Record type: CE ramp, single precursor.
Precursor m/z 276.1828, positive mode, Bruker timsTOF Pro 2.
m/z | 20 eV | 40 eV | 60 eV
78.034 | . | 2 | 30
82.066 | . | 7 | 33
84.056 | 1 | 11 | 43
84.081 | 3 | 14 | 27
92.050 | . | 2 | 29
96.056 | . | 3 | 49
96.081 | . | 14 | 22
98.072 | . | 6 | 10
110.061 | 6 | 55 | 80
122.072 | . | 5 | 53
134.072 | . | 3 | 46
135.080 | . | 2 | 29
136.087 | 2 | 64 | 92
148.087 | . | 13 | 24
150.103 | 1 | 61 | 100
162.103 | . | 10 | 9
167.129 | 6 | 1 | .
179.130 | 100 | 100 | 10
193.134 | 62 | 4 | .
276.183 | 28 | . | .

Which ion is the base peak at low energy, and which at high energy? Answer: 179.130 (C9H15N4+) and 150.103 (C8H12N3+), respectively.
Note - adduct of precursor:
[M+H]+
Give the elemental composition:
C14H21N5O
Structure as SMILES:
Cc1nc(C2CCCCN2Cc2nc(C)c(C)o2)n[nH]1
